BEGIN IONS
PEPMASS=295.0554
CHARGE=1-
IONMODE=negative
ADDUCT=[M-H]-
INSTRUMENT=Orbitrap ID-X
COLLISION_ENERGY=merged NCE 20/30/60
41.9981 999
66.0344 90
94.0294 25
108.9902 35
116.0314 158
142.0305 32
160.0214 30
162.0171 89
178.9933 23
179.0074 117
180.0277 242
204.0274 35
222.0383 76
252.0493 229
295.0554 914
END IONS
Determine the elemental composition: C10H11F3N2O5. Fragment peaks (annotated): 252.0493 C9H9F3NO4-, 179.0074 C5H2F3N2O2-, 41.9981 CNO-. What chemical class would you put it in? Pyrimidine 2-deoxyribonucleosides. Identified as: Trifluridine. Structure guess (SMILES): O=c1[nH]c(=O)n(C2CC(O)C(CO)O2)cc1C(F)(F)F.
